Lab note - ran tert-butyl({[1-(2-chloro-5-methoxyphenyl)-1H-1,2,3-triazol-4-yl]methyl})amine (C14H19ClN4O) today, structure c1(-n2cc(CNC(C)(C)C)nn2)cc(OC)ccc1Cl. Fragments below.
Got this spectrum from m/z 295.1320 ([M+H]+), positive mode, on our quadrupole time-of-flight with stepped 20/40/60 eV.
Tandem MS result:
[102.0463:0.13] / [116.0494:0.23] / [128.0493:0.27] / [129.0575:0.22] / [130.0645:0.17] / [131.0729:0.13] / [144.0442:0.14] / [151.0188:0.33] / [159.0685:0.31] / [164.0263:0.19] / [179.0136:0.36] / [194.0372:1.00] / [211.0638:0.13] / [239.0697:0.26]
